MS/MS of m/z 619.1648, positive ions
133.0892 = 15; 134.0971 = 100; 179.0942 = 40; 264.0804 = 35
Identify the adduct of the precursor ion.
[2M+H]+
Best-fit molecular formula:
C13H15N3O4S
PRECURSOR_FORMULA:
C26H31N6O8S2+
Functional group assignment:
carboxylic acid, aniline nitrogen, sulfonamide, benzene ring, imidazole
Give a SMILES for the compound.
O=C(O)C(C)(C)c1ccc(NS(=O)(=O)c2cnc[nH]2)cc1
Which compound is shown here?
2-[4-(1H-imidazole-4-sulfonamido)phenyl]-2-methylpropanoic acid
Instrument:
Bruker timsTOF Pro 2
Energy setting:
60 eV
CCS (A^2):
229.9
